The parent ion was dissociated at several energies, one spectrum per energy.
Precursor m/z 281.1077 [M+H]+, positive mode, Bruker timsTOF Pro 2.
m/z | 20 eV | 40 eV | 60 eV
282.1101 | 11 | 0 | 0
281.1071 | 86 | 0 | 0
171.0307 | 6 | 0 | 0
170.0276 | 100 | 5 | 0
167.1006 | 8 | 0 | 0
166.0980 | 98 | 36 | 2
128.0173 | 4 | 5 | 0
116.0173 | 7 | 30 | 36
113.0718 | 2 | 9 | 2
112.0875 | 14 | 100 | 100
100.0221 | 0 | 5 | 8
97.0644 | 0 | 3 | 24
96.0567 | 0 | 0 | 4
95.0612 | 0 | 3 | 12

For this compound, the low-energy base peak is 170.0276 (C7H8NO2S+) and the high-energy base peak is 112.0875 (C5H10N3+).
{"formula": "C12H16N4O2S", "smiles": "Cc1cc(NC(=O)CCn2c(C)csc2=O)n(C)n1", "name": "N-(1,3-dimethyl-1H-pyrazol-5-yl)-3-(4-methyl-2-oxo-2,3-dihydro-1,3-thiazol-3-yl)propanamide"}
